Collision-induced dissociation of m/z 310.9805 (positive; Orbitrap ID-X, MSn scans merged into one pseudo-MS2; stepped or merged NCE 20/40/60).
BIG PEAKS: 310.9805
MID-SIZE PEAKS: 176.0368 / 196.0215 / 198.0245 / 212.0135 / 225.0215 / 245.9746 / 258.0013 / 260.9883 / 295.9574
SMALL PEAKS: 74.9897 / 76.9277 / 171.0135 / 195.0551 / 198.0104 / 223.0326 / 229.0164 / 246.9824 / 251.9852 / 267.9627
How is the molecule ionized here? [M+H]+. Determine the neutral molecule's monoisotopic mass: 309.9734. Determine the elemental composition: C13H8Cl2N2OS. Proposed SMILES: c1(SC)cc(-c2ccc(Cl)cc2Cl)[nH]c(=O)c1C#N.
